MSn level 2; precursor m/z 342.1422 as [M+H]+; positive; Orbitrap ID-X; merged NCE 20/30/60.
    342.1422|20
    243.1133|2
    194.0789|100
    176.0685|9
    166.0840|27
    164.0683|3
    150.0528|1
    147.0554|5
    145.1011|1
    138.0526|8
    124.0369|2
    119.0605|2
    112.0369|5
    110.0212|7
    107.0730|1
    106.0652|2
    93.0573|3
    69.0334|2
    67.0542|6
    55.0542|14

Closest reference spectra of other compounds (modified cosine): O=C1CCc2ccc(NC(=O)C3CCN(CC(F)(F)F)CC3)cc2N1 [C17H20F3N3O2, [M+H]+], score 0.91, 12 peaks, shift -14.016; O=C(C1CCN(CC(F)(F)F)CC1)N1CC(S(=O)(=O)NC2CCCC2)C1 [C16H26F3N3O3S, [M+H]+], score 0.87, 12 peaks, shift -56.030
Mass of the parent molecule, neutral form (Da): 341.1351
Empirical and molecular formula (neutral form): C16H18F3N3O2
How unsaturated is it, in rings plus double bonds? 8
2D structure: O=C1CN(C(=O)C2CCN(CC(F)(F)F)CC2)c2ccccc2N1
